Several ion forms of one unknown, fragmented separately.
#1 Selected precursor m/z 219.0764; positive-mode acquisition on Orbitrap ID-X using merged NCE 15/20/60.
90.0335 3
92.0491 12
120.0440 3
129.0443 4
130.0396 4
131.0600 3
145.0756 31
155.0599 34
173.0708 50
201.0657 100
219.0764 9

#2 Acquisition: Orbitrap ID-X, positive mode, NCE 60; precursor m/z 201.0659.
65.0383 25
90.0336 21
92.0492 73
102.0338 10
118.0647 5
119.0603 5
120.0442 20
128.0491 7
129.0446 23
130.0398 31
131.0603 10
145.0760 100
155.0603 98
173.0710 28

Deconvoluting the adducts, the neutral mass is 218.0691 from 219.0764 as [M+H]+; 218.0692 from 201.0659 as [M+H-H2O]+.
Suggest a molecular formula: C11H10N2O3. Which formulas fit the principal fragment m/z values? from the [M+H-H2O]+ precursor, 173.0710 C10H9N2O+, 155.0603 C10H7N2+, 145.0760 C9H9N2+, 131.0603 C8H7N2+, 129.0446 C8H5N2+. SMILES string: C(CC(=O)O)c1nc2ccccc2[nH]c1=O.
